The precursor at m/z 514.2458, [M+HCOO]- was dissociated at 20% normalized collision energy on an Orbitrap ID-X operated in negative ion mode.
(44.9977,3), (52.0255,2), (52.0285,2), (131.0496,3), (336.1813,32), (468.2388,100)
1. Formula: C28H31N5O2
2. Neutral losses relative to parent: CH2O2 (formic acid from the adduct) to 468.2388
3. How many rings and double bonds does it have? 16
4. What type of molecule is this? Pyrrolopyrimidines
5. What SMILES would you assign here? CC1(C)C(=O)N(C2CCc3c(O)cccc32)c2nc(Nc3cccc(CN4CCCC4)c3)ncc21
